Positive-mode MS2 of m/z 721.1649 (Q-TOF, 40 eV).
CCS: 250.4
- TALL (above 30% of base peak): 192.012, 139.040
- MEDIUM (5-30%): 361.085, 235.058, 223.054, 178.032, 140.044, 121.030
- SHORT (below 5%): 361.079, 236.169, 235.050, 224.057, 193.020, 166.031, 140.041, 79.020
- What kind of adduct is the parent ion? [2M+H]+
- So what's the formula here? C17H16N2O5S
- What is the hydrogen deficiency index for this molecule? 11
- Molecular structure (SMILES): Cc1oc(CN(C)C(=O)c2ccc3c(c2)NC(=O)CS3)cc1C(=O)O
